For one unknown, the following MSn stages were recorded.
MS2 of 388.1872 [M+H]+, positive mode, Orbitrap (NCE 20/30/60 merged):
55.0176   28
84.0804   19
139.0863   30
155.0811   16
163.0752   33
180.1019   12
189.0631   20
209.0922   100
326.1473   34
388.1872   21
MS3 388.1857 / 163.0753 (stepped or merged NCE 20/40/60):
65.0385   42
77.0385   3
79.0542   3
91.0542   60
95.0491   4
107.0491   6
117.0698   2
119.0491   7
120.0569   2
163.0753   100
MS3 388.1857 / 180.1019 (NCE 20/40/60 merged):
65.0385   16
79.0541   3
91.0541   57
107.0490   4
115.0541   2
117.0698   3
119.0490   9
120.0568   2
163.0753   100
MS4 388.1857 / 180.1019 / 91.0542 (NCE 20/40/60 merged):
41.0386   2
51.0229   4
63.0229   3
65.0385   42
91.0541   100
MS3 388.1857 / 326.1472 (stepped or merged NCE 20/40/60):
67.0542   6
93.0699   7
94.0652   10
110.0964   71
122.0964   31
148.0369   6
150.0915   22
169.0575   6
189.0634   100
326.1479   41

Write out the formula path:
C20H26N3O5+, minus C10H15N3O3 gives C10H11O2+
C20H26N3O5+, minus C10H12N2O3 gives C10H14NO2+, minus C3H7NO2 gives C7H7+
{"formula": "C20H25N3O5", "smiles": "O=C(CCN1C(=O)NC2(CCCC2)C1=O)NCCc1ccc2c(c1)OCCO2"}
